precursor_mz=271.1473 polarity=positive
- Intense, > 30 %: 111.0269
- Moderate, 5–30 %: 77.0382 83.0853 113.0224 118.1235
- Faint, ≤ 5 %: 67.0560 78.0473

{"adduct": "[M+H]+", "candidate_formulas": "C13H22N2O2S (-0.6 ppm), C10H20F2N2O4 (+3.4 ppm), C11H21F3N2S (+8.4 ppm), C9H22N2O7 (-9.9 ppm); 19 CHNOPSFCl formulas within 10 ppm", "formula": "C13H22N2O2S", "precursor_ion": "C13H23N2O2S+", "fragments": "118.1235 C6H16NO+, 111.0269 C6H7S+, 83.0853 C6H11+", "rdbe": "4", "name": "3-(1-hydroxy-4-methylpentan-2-yl)-1-[(3-methylthiophen-2-yl)methyl]urea", "smiles": "Cc1ccsc1CNC(=O)NC(CO)CC(C)C", "instrument": "Bruker timsTOF Pro 2", "collision_energy": "40 eV", "ccs": "160.7"}
